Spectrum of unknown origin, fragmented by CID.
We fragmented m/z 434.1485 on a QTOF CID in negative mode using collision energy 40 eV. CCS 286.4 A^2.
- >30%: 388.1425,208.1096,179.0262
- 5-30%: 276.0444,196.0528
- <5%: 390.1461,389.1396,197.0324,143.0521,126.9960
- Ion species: [M+HCOO]-
- Proposed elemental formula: C20H24ClN3O3
- Annotated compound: N-(8-chloro-2,3,4,5-tetrahydro-1-benzoxepin-5-yl)-3-(3-cyclopentyl-1,2,4-oxadiazol-5-yl)propanamide
- Structure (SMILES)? O=C(CCc1nc(C2CCCC2)no1)NC1CCCOc2cc(Cl)ccc21
